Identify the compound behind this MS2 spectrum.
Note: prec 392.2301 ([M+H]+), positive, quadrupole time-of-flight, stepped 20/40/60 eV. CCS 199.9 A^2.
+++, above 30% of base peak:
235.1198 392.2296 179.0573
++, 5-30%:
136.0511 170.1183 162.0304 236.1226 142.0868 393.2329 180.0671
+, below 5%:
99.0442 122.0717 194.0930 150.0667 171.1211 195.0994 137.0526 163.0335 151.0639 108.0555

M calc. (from [M+H]+): 392.2301 - 1.0073 = 391.2228 Da
Candidate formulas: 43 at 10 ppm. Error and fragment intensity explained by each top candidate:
C19H29N5O4 +2.2 ppm, 91%
C17H31F2N5OS +2.8 ppm, 85%
C13H30N9O3P +4.9 ppm, 89%
Of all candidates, C19H29N5O4 explains the product ions best (+2.2 ppm, RDBE 8).
Key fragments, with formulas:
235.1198 C11H15N4O2+, loss of C8H15NO2
179.0573 C7H7N4O2+, loss of C12H23NO2
170.1183 C9H16NO2+, loss of C10H14N4O2
162.0304 C7H4N3O2+, loss of C12H26N2O2
142.0868 C7H12NO2+, loss of C12H18N4O2
99.0442 C5H7O2+, loss of C14H23N5O2
Here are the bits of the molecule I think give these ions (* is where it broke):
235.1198 *Cc1nc2c(c(=O)[nH]c(=O)n2CCCC)n1C
170.1183 *CN1CCC(C(=O)OCC)CC1
ID: CCCCn1c(=O)[nH]c(=O)c2c1nc(CN1CCC(C(=O)OCC)CC1)n2C  FORMULA: C19H29N5O4
